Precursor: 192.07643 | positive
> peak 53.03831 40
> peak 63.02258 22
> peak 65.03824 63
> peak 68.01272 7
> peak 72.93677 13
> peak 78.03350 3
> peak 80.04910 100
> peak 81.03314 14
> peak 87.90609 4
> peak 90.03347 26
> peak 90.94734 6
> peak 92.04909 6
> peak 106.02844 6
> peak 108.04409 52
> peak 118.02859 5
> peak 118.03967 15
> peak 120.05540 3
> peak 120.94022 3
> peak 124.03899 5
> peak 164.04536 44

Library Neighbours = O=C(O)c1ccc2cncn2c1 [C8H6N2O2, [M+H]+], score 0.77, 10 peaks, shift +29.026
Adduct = [M+H]+
Formula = C9H9N3O2
Fragments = 164.04536 C7H6N3O2+; 118.03967 C6H4N3+
Smiles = CCn1nnc2cc(C(=O)O)ccc21
Instrument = Orbitrap ID-X
Collision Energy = NCE 60%
